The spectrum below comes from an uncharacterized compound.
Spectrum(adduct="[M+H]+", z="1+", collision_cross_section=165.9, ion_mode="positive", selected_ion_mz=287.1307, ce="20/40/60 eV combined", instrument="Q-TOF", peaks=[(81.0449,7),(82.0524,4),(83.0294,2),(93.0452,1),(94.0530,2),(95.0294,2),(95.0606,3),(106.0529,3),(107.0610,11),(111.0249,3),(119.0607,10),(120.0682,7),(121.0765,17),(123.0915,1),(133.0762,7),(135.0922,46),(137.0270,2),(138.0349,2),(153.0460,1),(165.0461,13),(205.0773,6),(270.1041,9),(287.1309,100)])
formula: C15H15FN4O
smiles: Fc1ccc2oc(NCC3CCc4nccn4C3)nc2c1
